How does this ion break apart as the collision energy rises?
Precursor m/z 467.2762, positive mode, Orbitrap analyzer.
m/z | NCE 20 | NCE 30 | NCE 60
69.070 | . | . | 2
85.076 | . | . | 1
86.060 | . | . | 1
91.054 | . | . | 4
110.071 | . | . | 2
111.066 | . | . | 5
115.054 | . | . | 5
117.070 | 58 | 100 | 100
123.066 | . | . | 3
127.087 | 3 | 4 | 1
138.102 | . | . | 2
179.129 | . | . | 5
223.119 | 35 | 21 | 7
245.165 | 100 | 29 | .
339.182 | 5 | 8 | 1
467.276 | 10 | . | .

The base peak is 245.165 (C15H21N2O+) when the collision energy is low and 117.070 (C9H9+) when it is high.
ADDUCT	[M+H]+
FRAGMENTS	245.165 C15H21N2O+; 223.119 C10H15N4O2+; 117.070 C9H9+
FORMULA	C25H34N6O3
SMILES	CC(=O)N1CCN(Cc2ccc(C(C)Nc3nccc(N4C(=O)OCC4C(C)C)n3)cc2)CC1
NAME	Mutant IDH1 inhibitor
